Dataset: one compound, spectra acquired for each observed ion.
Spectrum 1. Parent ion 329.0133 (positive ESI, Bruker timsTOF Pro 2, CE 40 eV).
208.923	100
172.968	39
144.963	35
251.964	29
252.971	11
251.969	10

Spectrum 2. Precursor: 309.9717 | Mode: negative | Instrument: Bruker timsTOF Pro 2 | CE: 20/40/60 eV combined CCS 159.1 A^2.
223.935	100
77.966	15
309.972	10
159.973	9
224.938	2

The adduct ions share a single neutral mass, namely 310.9795 from 329.0133 as [M+NH4]+, 310.9790 from 309.9717 as [M-H]-.
formula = C10H11Cl2NO4S
fragments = from the [M+NH4]+ precursor, 251.964 C8H8Cl2NO2S+, 208.923 C6H3Cl2O2S+
smiles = CC(CC(=O)O)NS(=O)(=O)c1cccc(Cl)c1Cl
name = (3R)-3-(2,3-dichlorobenzenesulfonamido)butanoic acid
